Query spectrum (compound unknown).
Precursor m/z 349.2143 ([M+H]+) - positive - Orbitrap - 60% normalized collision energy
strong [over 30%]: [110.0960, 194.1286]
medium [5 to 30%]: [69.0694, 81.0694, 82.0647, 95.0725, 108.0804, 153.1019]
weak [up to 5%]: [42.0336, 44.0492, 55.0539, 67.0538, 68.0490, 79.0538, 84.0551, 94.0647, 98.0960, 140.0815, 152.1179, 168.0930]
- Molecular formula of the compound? C17H25FN6O
- Suggested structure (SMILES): CCc1ncnc(N(C)CC2CCN(Cc3noc(C)n3)CC2)c1F
